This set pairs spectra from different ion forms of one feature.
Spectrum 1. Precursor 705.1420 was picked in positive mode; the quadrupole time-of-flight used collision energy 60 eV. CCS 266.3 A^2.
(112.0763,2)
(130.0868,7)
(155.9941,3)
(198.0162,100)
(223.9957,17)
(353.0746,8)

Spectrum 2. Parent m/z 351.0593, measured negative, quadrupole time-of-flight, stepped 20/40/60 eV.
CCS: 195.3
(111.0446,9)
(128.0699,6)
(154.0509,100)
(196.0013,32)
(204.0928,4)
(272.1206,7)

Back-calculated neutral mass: 352.0674 from 705.1420 as [2M+H]+, 352.0666 from 351.0593 as [M-H]-.
Assigned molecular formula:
C14H16N4O3S2
Write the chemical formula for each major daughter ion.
from the [M-H]- precursor, 196.0013 C7H6N3S2-; 154.0509 C7H8NO3-; 128.0699 C6H10NO2-; 111.0446 C6H7O2-
Assigned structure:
Cc1ccsc1-c1nsc(NC(=O)NC2CCC(C(=O)O)C2)n1
